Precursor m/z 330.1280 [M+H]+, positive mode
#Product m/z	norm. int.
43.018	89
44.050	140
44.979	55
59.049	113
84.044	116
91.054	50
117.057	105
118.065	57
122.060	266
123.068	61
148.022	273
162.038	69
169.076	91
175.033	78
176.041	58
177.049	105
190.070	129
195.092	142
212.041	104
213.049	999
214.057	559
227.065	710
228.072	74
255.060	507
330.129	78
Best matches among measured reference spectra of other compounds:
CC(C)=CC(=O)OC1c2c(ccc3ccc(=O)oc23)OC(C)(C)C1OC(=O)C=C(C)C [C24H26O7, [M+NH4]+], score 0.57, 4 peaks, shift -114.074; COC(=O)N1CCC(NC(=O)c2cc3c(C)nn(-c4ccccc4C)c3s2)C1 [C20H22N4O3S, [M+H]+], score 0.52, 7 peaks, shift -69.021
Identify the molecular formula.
C17H19N3O2S
Which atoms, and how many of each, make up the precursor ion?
C17H20N3O2S+
What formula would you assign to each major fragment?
255.060 C14H11N2OS+, 227.065 C13H11N2S+, 214.057 C12H10N2S+, 213.049 C12H9N2S+, 44.050 C2H6N+
What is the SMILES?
COCCNC(=O)CCc1csc2nc(-c3ccccc3)cn12
Which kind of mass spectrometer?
Orbitrap ID-X
Which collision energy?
60% (normalized)
